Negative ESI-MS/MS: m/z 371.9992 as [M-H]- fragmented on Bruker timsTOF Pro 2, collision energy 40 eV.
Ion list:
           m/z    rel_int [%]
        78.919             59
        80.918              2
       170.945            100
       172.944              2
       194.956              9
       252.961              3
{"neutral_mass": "373.0062", "precursor_ion": "C16H11BrN3O3-", "fragments": "170.945 C6H4BrO-, 78.919 Br-", "diagnostic_ions": "78.919 = bromide", "formula": "C16H12BrN3O3", "rdbe": "12", "groups": "amide; benzene ring; aryl bromide", "smiles": "O=C(COc1ccc(Br)cc1)Nc1nonc1-c1ccccc1", "name": "2-(4-bromophenoxy)-N-(4-phenyl-1,2,5-oxadiazol-3-yl)acetamide"}
